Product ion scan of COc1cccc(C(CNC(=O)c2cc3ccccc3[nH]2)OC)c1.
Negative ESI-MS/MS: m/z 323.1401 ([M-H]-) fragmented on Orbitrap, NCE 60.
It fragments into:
strong (>30%): 116.050 [C8H6N-]
medium (5-30%): 41.998 [CNO-] 132.045
weak (<5%): 115.042 [C8H5N-] 131.037 159.056 [C9H7N2O-]
